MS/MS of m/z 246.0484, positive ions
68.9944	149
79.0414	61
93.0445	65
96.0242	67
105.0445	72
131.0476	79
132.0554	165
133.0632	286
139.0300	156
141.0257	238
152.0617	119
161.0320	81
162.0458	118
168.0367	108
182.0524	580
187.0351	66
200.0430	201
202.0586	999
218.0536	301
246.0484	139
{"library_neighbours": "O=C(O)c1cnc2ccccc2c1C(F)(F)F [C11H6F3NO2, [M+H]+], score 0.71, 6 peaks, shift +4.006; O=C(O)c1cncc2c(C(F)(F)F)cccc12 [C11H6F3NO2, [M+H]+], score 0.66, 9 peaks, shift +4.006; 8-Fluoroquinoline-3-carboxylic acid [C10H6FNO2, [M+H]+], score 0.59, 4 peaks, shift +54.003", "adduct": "[M+H]+", "neutral_mass": "245.0412", "candidate_formulas": "C9H6F3N3O2 (-0.4 ppm), C14H9ClFN (+1.5 ppm), C7H11N5OS2 (+2.5 ppm); 13 CHNOPSFCl formulas within 5 ppm", "formula": "C9H6F3N3O2", "fragments": "218.0536 C8H7F3N3O+; 202.0586 C8H7F3N3+; 200.0430 C8H5F3N3+; 182.0524 C8H6F2N3+; 162.0458 C8H5FN3+; 133.0632 C7H7N3+; 132.0554 C7H6N3+; 68.9944 CF3+", "smiles": "FC(F)(F)c1nc2cncc(C(=O)O)c2n1C", "instrument": "Orbitrap ID-X", "collision_energy": "NCE 60"}
